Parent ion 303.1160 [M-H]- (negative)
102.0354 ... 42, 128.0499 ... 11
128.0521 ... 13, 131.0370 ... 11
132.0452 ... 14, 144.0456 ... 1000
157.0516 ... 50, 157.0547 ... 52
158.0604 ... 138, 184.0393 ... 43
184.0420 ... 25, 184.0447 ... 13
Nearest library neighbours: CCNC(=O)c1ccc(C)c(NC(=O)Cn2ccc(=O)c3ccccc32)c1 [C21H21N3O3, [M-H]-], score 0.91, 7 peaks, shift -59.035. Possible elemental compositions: C16H17FN2O3 (+3.1 ppm), C7H22FN6O2PS (-4.5 ppm), C12H16N8S (+4.6 ppm), C9H20N8S2 (-6.4 ppm), C13H21FN2O3S (-7.9 ppm); 44 CHNOPSFCl formulas within 10 ppm. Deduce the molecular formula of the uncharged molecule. C16H17FN2O3. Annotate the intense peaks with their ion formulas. 184.0393 C11H6NO2-, 158.0604 C10H8NO-, 157.0516 C10H7NO-, 144.0456 C9H6NO-. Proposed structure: C1C(F)CC(CO)N1C(=O)Cn1ccc(=O)c2ccccc21. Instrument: Bruker timsTOF Pro 2. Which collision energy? 60 eV. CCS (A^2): 172.1.
